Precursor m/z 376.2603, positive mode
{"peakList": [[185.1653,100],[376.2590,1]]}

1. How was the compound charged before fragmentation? [M+H]+
2. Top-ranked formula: C21H33N3O3
3. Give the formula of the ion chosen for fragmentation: C21H34N3O3+
4. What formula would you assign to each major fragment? 185.1653 C10H21N2O+
5. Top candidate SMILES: C1CN(C(=O)NCCc2cc(C)c(O)c(C)c2)C(C)CN1C1CCOCC1
6. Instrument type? Bruker timsTOF Pro 2
7. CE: 20 eV
8. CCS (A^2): 184.7
